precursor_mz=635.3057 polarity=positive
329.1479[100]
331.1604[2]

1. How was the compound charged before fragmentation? [2M+Na]+
2. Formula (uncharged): C16H22N2O4
3. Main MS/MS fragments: 329.1479 C16H22N2NaO4+
4. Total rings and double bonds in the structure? 7
5. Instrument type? Bruker timsTOF Pro 2
6. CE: 60 eV
7. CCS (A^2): 245.3
